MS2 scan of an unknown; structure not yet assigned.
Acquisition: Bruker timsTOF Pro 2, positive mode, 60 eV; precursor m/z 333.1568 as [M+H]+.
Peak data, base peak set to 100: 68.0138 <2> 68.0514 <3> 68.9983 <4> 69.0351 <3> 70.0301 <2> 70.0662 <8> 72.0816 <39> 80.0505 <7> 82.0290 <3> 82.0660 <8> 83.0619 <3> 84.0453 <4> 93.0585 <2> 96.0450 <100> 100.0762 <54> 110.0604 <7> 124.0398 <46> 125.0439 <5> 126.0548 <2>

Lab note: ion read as [M+H]+, so M = 333.1568 - 1.0073 = 332.1495 Da.
How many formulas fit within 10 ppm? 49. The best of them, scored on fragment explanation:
C13H21FN4O5 -0.2 ppm, 100%
C14H25N2O5P -1.8 ppm, 100%
C16H20N4O4 +3.2 ppm, 100%
C11H21ClN8O2 +5.8 ppm, 100%
C10H21N8O3P +6.3 ppm, 100%
Parsimony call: C16H20N4O4 (+3.2 ppm, RDBE 9) beats C13H21FN4O5, which covers the fragments equally but needs more heteroatom kinds.
Key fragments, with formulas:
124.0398 C6H6NO2+, loss of C10H15N3O2
110.0604 C6H8NO+, loss of C10H13N3O3
100.0762 C5H10NO+, loss of C11H11N3O3; methylene-morpholinium
96.0450 C5H6NO+, loss of C11H15N3O3
82.0660 C5H8N+, loss of C11H13N3O4
72.0816 C4H10N+, loss of C12H11N3O4
70.0662 C4H8N+, loss of C12H13N3O4
Bond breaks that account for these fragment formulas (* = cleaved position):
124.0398 *C(=O)Cc1cc(C)on1
100.0762 *C1CN(*)CC(C)O1
96.0450 *Cc1cc(C)on1
Compound: Cc1cc(CC(=O)N2CC(C)OC(c3nc(C4CC4)no3)C2)no1; Formula: C16H20N4O4
